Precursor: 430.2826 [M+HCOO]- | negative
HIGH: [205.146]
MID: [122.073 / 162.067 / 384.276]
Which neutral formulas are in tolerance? C22H35N5O (+0.6 ppm), C19H36FN5O2 (-2.4 ppm), C16H37F2N5O3 (-5.3 ppm); 12 CHNOPSFCl formulas within 10 ppm
Elemental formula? C22H35N5O
Unsaturation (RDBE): 8
Resolved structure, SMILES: CCc1cc(N2CCC(NC(=O)NC3CCCCC34CCCC4)CC2)ncn1
Instrument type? Bruker timsTOF Pro 2
Collision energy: 40 eV
CCS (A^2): 218.1
